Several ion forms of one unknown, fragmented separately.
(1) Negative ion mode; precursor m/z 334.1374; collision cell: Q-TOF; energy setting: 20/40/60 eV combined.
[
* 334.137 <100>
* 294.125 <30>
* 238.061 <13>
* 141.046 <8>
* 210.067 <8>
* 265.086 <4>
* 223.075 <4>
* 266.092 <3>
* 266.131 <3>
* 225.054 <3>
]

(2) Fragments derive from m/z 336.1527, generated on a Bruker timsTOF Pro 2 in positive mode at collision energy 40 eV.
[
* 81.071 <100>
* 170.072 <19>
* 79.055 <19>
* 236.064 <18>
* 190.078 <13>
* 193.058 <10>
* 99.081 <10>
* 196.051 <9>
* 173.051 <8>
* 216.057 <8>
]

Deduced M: 335.1447 from 334.1374 as [M-H]-, 335.1454 from 336.1527 as [M+H]+.
{"formula": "C17H19F2N3O2", "fragments": "from the [M+H]+ precursor, 236.064 C11H8F2N3O+; 193.058 C10H7F2N2+; 190.078 C7H10F2N3O+; 170.072 C10H8N3+; 81.071 C6H9+", "name": "N-[5-(difluoromethyl)-1-phenyl-1H-pyrazol-4-yl]-5-ethyloxolane-2-carboxamide", "smiles": "CCC1CCC(C(=O)Nc2cnn(-c3ccccc3)c2C(F)F)O1"}
